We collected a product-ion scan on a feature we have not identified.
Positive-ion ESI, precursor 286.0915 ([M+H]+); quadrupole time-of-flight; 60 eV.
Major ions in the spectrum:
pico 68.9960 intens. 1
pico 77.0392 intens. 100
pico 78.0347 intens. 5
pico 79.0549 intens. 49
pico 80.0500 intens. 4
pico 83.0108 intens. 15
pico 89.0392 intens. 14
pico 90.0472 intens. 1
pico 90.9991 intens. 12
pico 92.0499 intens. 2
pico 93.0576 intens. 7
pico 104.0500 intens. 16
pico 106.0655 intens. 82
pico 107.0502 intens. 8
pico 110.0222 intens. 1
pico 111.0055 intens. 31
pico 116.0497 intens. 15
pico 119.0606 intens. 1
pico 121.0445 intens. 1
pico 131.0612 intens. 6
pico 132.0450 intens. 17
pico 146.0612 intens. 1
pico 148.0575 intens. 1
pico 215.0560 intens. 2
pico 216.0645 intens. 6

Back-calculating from [M+H]+, 286.0915 - 1.0073 yields a neutral mass of 285.0842 Da.
Considering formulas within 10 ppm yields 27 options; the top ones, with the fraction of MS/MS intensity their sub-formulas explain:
C11H10F3N5O +1.7 ppm, 100%
C8H12ClN9O -3.9 ppm, 96%
C13H11N5O3 -6.9 ppm, 97%
Since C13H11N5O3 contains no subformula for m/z 90.9991, and C11H10F3N5O yields C3HF2O+, the latter is preferred.
Top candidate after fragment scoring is C11H10F3N5O at +1.7 ppm with RDBE 8.
Reading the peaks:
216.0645 C10H9F3NO+, loss of CH2N4
132.0450 C8H6NO+, loss of C3H5F3N4
116.0497 C8H6N+, loss of C3H5F3N4O
111.0055 C3H2F3O+, loss of C8H9N5
106.0655 C7H8N+, loss of C4H3F3N4O
104.0500 C7H6N+, loss of C4H5F3N4O
90.9991 C3HF2O+, loss of C8H10FN5
83.0108 C2H2F3+, loss of C9H9N5O
Give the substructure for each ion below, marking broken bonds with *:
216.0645 *Cc1cccc(NC(=O)CC(F)(F)F)c1
111.0055 *C(=O)CC(F)(F)F
106.0655 *Cc1cccc(N*)c1
104.0500 *Cc1cccc(N*)c1
Matched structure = 3,3,3-trifluoro-N-{3-[(2H-1,2,3,4-tetrazol-5-yl)methyl]phenyl}propanamide, C11H10F3N5O, O=C(CC(F)(F)F)Nc1cccc(Cc2nn[nH]n2)c1
